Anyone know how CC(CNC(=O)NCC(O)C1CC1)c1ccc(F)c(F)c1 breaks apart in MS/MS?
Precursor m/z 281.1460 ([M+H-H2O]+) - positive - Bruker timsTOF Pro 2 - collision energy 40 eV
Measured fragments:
mass	Rel. Int.	assignment
65.038	69	C5H5+
67.054	461	C5H7+
68.050	63	C4H6N+
69.057	107	C4H7N+
82.065	57	C5H8N+
84.081	931	C5H10N+
127.036	1000	C7H5F2+
154.032	256
Collision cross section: 161.2
